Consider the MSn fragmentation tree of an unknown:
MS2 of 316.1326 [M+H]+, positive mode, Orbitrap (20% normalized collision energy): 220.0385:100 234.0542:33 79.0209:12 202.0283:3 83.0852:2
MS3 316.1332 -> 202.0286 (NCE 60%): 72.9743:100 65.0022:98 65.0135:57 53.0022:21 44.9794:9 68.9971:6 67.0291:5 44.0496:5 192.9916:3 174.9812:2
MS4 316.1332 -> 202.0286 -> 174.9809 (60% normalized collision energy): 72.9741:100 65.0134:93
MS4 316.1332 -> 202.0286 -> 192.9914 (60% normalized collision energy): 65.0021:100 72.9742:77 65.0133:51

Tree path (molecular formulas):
C13H22N3O4S+ -(C7H14O)-> C6H8N3O3S+
1. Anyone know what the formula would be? C13H21N3O4S
2. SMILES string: CCN(C1CCCCC1)S(=O)(=O)c1cc(C(=O)OC)n[nH]1
